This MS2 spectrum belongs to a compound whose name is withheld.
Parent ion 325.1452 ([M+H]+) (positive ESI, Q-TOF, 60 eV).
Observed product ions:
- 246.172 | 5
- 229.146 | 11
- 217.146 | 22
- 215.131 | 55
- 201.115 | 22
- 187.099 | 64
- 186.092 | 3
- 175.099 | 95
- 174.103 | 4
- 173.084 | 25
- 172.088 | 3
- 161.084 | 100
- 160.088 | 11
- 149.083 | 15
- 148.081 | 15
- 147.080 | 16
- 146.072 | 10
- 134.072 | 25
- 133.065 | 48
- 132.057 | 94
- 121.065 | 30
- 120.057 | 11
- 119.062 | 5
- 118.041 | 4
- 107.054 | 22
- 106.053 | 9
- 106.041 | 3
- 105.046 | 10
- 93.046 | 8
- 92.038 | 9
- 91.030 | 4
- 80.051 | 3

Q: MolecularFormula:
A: C13H20N6O2S
Q: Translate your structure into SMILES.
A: Cc1nc(N2CCCC(CNS(N)(=O)=O)C2)c2cc[nH]c2n1
